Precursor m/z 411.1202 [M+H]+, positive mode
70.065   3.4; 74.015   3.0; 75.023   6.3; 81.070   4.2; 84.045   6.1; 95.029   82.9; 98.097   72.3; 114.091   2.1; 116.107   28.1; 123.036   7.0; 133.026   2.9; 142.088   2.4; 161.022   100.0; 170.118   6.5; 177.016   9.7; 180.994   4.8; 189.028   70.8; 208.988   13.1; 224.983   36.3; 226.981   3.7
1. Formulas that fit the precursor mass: C16H21F3N2O5S (+1.5 ppm), C21H18F4O4 (-2.9 ppm), C11H28ClN4O6PS (-6.5 ppm), C19H23F5S2 (-7.8 ppm), C25H18N2O2S (+9.8 ppm); 219 CHNOPSFCl formulas within 10 ppm
2. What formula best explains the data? C16H21F3N2O5S
3. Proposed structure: C(F)(F)(F)Oc1ccc(S(=O)(=O)NCCC(=O)N2CC(C)OC(C)C2)cc1
4. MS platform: Bruker timsTOF Pro 2
5. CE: 60 eV
6. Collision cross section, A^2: 193.8
